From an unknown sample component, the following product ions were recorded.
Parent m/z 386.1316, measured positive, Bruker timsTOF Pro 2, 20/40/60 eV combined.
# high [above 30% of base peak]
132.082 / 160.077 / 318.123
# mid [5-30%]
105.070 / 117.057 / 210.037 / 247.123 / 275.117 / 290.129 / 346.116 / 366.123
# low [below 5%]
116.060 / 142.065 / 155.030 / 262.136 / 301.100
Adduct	[M+H]+
Fragments	366.123 C20H17FN3O3+; 318.123 C19H16N3O2+; 290.129 C18H16N3O+; 275.117 C18H15N2O+; 247.123 C17H15N2+
Formula	C20H17F2N3O3
Groups	amide, lactam, benzene ring, indole
Smiles	CC(NC(=O)c1cc2c(OC(F)F)cccc2[nH]1)c1ccc2c(c1)CC(=O)N2
